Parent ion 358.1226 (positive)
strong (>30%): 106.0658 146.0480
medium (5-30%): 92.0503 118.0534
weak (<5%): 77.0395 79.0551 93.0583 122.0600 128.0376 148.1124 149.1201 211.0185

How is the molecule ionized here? [M+H]+
Which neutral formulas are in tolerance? C18H19N3O3S (+1.7 ppm), C11H19F3N5O3P (-6.8 ppm), C12H19ClF3N5O2 (-7.3 ppm); 86 CHNOPSFCl formulas within 10 ppm
Determine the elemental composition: C18H19N3O3S
SMILES: CCCCc1ccc(NS(=O)(=O)c2ccc3[nH]c(=O)cnc3c2)cc1
Which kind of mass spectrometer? Bruker timsTOF Pro 2
Which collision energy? 40 eV
Collision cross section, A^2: 187.5
